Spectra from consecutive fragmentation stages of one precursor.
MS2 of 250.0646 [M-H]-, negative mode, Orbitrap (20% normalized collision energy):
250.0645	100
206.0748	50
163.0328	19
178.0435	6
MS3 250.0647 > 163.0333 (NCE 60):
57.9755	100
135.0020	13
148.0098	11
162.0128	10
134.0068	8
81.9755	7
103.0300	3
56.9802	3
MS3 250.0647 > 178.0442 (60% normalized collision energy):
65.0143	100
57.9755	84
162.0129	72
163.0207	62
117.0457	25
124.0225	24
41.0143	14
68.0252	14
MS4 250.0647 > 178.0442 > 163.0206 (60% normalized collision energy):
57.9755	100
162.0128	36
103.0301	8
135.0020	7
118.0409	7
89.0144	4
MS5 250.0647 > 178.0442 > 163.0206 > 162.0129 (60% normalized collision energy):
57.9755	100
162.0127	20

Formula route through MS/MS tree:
C11H12N3O2S- -(C3H5NO2)-> C8H7N2S-
C11H12N3O2S- -(C3H4O2)-> C8H8N3S- -(CH3)-> C7H5N3S- -(H)-> C7H4N3S-
Question: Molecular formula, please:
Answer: C11H13N3O2S
Question: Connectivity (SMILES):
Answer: Cc1sc2ncnc(NC(C)C(=O)O)c2c1C
Question: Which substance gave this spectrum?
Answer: 2-(5,6-Dimethyl-thieno[2,3-d]pyrimidin-4-ylamino)-propionic acid
